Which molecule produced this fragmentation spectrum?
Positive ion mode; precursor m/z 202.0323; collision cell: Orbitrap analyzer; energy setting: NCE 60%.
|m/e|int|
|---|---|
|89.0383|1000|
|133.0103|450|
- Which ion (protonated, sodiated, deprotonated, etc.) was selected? [M+H-H2O]+
- Elemental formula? C11H9NO2S
- Predicted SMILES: Cc1nc(-c2ccccc2)c(C(=O)O)s1
